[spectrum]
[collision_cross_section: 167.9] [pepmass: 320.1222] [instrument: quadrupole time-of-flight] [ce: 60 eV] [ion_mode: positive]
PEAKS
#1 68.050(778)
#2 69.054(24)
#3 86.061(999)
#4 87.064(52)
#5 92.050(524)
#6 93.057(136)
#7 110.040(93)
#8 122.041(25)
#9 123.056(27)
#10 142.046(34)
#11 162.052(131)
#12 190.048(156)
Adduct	[M+H]+
Neutral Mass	319.1144
Precursor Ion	C13H17F3N3O3+
Fragments	190.048 C8H7F3NO+; 162.052 C7H7F3N+; 92.050 C6H6N+; 86.061 C4H8NO+; 68.050 C4H6N+
Formula	C13H16F3N3O3
Rdbe	6
Groups	amide, alcohol, secondary amine, pyridine, pyrrolidine, trifluoromethyl
Smiles	C1C(O)CNC1C(=O)NCc1cccnc1OCC(F)(F)F
